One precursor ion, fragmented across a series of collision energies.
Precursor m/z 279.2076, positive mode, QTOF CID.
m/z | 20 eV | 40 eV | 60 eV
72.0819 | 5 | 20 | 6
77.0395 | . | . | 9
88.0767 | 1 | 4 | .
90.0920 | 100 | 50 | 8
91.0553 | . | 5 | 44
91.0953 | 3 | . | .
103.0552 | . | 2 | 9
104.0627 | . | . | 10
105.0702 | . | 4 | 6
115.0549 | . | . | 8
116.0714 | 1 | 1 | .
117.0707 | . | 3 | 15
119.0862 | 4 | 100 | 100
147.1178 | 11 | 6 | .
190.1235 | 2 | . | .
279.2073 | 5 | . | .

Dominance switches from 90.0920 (C4H12NO+) to 119.0862 (C9H11+) across the collision energy range.
Which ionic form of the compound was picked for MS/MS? [M+H]+. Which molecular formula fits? C16H26N2O2. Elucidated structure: CCN(CCO)C(=O)NC(C)Cc1ccc(C)cc1C. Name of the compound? 1-[1-(2,4-dimethylphenyl)propan-2-yl]-3-ethyl-3-(2-hydroxyethyl)urea.
